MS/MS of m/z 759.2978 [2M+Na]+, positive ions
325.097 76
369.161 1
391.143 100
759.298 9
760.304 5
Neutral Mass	368.1536
Formula	C21H21FN2O3
Fragments	391.143 C21H21FN2NaO3+
Instrument	Bruker timsTOF Pro 2
Collision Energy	20/40/60 eV combined
Ccs	269.1
